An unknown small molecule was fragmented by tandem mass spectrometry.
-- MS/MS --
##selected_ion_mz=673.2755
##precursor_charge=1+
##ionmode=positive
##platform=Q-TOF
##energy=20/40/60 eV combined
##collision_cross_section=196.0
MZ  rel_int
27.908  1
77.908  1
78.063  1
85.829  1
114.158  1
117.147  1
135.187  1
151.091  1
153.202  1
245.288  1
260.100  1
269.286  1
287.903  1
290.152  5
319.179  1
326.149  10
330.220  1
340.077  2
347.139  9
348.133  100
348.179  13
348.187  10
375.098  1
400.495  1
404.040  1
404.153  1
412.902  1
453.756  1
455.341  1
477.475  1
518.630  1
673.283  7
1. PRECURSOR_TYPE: [2M+Na]+
2. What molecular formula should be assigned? C18H19N3O3
3. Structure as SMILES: C1CC(=O)N(C2CN(C(=O)Cc3cc4ccccc4c(=O)[nH]3)C2)C1
4. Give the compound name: 3-{2-oxo-2-[3-(2-oxopyrrolidin-1-yl)azetidin-1-yl]ethyl}-1,2-dihydroisoquinolin-1-one
